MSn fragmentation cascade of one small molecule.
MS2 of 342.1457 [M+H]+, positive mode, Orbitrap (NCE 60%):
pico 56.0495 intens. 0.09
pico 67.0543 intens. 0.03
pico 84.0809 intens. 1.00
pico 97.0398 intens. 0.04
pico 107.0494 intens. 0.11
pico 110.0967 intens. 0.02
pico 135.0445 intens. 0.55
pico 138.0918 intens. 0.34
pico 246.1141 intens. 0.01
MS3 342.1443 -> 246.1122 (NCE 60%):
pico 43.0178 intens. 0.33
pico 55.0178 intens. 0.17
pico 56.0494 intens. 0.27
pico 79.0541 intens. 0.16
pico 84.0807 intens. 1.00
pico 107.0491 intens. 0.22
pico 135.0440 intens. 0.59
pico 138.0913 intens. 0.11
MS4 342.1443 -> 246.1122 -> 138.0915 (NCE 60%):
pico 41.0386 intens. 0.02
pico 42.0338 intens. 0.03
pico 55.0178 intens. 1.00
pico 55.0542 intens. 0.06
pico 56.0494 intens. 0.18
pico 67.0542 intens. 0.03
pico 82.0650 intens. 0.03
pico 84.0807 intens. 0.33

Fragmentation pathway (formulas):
C18H20N3O4+ -(C4H4N2O)-> C14H16NO3+ -(C6H4O2)-> C8H12NO+
{"formula": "C18H19N3O4", "smiles": "O=C(C1COc2ccccc2O1)N1CCCC(Oc2cnccn2)C1"}
